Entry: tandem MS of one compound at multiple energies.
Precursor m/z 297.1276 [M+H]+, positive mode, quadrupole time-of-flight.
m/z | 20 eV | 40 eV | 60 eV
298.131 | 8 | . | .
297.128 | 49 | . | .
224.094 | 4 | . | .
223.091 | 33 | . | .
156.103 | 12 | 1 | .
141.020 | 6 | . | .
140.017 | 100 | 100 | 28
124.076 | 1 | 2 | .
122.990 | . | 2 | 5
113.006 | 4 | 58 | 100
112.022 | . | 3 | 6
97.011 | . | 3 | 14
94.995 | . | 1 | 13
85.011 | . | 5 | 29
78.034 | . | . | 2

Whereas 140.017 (C6H6NOS+) is the most intense fragment under gentle conditions, 113.006 (C5H5OS+) prevails under harsh ones.
FRAGMENTS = 223.091 C11H15N2OS+; 156.103 C8H14NO2+; 140.017 C6H6NOS+; 113.006 C5H5OS+; 97.011 C5H5S+; 94.995 C5H3S+; 85.011 C4H5S+
FORMULA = C14H20N2O3S
SMILES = COC(=O)CC1CCCCN1Cc1cc(C(N)=O)cs1
